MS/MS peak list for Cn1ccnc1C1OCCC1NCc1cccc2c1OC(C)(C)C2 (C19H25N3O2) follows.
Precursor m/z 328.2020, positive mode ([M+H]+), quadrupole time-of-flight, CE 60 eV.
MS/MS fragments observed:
strong (>30%): 91.055 [C7H7+] 119.050 [C8H7O+]
medium (5-30%): 105.071 [C8H9+] 128.063 [C10H8+] 133.065 [C9H9O+] 133.102 [C10H13+] 146.074 [C8H8N3+] 161.097 [C11H13O+]
weak (<5%): 77.039 [C6H5+] 79.055 [C6H7+] 117.071 [C9H9+] 143.086 [C11H11+]
CCS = 176.3
